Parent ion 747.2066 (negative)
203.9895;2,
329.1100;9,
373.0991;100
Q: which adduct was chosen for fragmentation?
[2M-H]-
Give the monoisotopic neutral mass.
374.1067
Elemental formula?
C16H23ClN2O4S
Instrument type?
Bruker timsTOF Pro 2
CE:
40 eV
CCS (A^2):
253.7
